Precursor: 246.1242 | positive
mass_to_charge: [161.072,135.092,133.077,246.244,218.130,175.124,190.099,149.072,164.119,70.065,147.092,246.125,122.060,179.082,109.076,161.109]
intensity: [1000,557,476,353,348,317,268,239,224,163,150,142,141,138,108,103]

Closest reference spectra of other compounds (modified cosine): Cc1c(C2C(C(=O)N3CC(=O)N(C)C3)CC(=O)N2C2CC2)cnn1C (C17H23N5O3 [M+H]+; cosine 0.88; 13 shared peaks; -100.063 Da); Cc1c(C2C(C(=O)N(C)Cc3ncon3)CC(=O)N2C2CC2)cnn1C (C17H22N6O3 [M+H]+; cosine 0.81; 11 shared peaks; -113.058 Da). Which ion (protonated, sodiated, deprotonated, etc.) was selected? [M+H-H2O]+. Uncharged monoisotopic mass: 263.1270. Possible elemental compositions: C13H17N3O3 (+1.9 ppm), C10H18FN3O4 (-2.5 ppm), C11H19F2N3S (+2.7 ppm), C11H22NO4P (-4.4 ppm). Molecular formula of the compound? C13H17N3O3. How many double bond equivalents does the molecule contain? 7. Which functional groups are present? carboxylic acid; lactam; pyrazole. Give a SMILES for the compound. Cc1c(C2C(C(=O)O)CC(=O)N2C2CC2)cnn1C. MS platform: Orbitrap ID-X. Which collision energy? NCE 30%.
